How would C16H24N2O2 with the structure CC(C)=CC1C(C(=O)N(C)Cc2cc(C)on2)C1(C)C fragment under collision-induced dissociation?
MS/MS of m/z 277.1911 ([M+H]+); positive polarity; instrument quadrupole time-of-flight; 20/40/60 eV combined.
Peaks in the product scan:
{"peaks": [[67.055, 8, "C5H7+"], [79.055, 19, "C6H7+"], [81.070, 62, "C6H9+"], [95.086, 14, "C7H11+"], [96.045, 13, "C5H6NO+"], [109.065, 9, "C7H9O+"], [109.101, 17, "C8H13+"], [123.117, 100, "C9H15+"], [127.087, 55, "C6H11N2O+"], [151.112, 92, "C10H15O+"], [153.066, 26, "C7H9N2O2+"], [277.192, 59, "C16H25N2O2+"]]}
CCS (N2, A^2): 164.6
